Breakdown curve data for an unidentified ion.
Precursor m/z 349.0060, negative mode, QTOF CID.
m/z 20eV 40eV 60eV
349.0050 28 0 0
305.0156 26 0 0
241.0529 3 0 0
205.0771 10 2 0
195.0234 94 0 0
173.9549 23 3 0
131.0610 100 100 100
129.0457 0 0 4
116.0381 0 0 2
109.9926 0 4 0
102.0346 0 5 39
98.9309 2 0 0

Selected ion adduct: [M-H]-. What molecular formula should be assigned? C15H11ClN2O4S. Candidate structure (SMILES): CN(c1cccc(C#N)c1)S(=O)(=O)c1cc(C(=O)O)ccc1Cl.
